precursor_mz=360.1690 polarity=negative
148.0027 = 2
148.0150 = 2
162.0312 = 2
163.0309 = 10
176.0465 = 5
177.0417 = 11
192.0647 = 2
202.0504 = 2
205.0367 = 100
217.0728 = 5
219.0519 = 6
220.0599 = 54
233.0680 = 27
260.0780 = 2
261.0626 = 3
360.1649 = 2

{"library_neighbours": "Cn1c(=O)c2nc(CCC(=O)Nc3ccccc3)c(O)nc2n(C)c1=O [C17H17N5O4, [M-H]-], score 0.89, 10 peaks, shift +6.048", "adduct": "[M-H]-", "neutral_mass": "361.1750", "formula": "C17H23N5O4", "smiles": "n1c(CCC(=O)NC2CCCCC2)c(=O)[nH]c2c1c(=O)n(C)c(=O)n2C", "instrument": "Bruker timsTOF Pro 2", "collision_energy": "60 eV", "ccs": "187.2"}
